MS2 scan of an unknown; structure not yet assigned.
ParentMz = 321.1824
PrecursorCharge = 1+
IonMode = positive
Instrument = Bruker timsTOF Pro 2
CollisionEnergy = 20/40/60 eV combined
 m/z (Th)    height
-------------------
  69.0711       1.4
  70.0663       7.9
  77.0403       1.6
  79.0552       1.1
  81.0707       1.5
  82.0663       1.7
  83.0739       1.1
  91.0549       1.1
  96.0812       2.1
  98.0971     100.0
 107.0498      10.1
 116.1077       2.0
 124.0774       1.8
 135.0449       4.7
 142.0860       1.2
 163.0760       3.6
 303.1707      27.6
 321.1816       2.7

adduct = [M+H]+
formula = C17H24N2O4
smiles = CCOC(=O)c1ccc(CNC(=O)N2CCCC(C)(O)C2)cc1
